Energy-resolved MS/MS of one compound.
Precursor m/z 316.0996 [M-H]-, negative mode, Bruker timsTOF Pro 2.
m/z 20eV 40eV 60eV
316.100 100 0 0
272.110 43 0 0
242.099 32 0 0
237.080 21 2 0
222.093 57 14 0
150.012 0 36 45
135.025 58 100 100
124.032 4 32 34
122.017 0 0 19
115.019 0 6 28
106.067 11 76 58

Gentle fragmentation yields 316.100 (C17H15FNO4-) as the main ion, while stronger fragmentation makes 135.025 (C8H4FO-) the main ion.
Formula: C17H16FNO4
Smiles: COc1ccc(CC(=O)Nc2ccc(C(=O)O)c(C)c2)cc1F
